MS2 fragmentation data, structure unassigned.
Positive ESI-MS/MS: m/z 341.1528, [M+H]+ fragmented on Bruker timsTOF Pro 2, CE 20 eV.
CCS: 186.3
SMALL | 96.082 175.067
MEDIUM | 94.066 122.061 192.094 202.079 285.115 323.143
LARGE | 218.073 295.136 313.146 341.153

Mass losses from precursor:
H2O (water) to 323.143
What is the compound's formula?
C17H17FN6O
Tentative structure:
Cc1cc(F)ccc1-n1ccc(NC(=O)C2CCc3[nH]nnc3C2)n1
